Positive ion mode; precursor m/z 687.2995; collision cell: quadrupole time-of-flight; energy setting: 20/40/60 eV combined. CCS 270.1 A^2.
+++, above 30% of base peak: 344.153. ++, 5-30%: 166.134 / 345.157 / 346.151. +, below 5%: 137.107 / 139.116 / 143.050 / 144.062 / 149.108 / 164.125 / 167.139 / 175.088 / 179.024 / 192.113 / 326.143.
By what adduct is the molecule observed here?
[2M+H]+
Suggest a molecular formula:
C19H22ClN3O
Determine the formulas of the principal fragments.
166.134 C9H16N3+
In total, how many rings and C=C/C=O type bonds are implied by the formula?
10
Which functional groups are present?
amide, benzene ring, piperidine, pyrazole, aryl chloride
SMILES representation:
Cc1cc(C2CCCN(C(=O)C3CC3c3cccc(Cl)c3)C2)n[nH]1
